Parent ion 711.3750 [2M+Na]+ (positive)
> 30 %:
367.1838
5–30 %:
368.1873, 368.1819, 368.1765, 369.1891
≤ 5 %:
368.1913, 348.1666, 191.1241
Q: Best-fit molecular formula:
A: C17H26F2N2O3
Q: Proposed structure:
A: C1(CC2OCCC2C(N)=O)CCN(C(=O)CC2CC(F)(F)C2)CC1
Q: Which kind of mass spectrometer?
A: Bruker timsTOF Pro 2
Q: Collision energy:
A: 60 eV
